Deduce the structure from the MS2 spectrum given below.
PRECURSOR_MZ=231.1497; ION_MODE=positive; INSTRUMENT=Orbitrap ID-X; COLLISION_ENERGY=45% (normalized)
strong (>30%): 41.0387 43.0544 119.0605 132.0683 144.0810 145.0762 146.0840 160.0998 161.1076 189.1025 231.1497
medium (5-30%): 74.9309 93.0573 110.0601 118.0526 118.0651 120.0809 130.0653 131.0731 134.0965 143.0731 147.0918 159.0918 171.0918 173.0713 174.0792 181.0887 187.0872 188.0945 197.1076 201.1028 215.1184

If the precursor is [M+H]+, then M = 231.1497 - 1.0073 = 230.1424 Da.
Neutral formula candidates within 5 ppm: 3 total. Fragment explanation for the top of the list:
C14H18N2O +2.2 ppm, 97%
C11H19FN2O2 -2.7 ppm, 21%
C12H23O2P -5.0 ppm, 18%
Fragment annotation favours C14H18N2O, with a +2.2 ppm error and RDBE of 7.
Assigned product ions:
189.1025 C11H13N2O+, loss of propene (C3H6)
161.1076 C10H13N2+, loss of C4H6O
160.0998 C10H12N2+, loss of C4H7O
146.0840 C9H10N2+, loss of C5H9O
145.0762 C9H9N2+, loss of C5H10O
144.0810 C10H10N+, loss of C4H9NO
119.0605 C7H7N2+, loss of C7H12O
43.0544 C3H7+, loss of C11H12N2O
41.0387 C3H5+, loss of C11H14N2O
Pieces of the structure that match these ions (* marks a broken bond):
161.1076 *c1c(C(C)C)nn2ccccc12
160.0998 *c1c(C(C)C)nn2ccccc12
119.0605 *c1nn2ccccc2c1*
Into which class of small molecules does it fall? Pyrazolopyridines
Solution: ibudilast (C14H18N2O), SMILES CC(C)C(=O)c1c(C(C)C)nn2ccccc12.
